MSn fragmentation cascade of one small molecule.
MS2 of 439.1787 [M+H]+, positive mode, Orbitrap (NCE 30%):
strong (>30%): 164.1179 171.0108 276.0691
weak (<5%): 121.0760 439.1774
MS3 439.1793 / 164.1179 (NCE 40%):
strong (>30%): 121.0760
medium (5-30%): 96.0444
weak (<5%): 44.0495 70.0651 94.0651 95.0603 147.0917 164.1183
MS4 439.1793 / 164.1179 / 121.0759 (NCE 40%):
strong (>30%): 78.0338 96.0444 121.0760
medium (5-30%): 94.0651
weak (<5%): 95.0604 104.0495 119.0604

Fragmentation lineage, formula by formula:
C23H27N4O3S+, minus C14H13NO3S gives C9H14N3+, minus C2H5N gives C7H9N2+
1. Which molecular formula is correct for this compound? C23H26N4O3S
2. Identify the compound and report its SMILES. COc1ccc(S(=O)(=O)Nc2ccc(CN3CCN(c4ccccn4)CC3)cc2)cc1
